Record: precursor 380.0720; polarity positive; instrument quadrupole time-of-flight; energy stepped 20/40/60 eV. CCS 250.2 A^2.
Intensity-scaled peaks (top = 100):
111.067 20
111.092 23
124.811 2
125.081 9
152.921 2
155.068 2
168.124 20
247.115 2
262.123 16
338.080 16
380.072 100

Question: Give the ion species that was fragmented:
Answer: [M+H]+
Question: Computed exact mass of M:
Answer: 379.0644
Question: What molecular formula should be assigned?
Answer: C15H18BrN5O2
Question: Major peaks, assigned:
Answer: 168.124 C7H14N5+; 125.081 C5H9N4+; 111.067 C4H7N4+
Question: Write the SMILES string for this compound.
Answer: Cn1cnnc1N1CCN(C(C(=O)O)c2ccccc2Br)CC1
